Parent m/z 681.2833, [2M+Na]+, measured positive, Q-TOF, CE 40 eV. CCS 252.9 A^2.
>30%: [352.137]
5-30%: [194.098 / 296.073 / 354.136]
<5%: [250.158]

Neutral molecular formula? C16H24FNO3S
Putative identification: N-tert-butyl-4-fluoro-N-(2-methanesulfonylethyl)-3,5-dimethylbenzamide
Inferred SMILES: Cc1cc(C(=O)N(CCS(C)(=O)=O)C(C)(C)C)cc(C)c1F
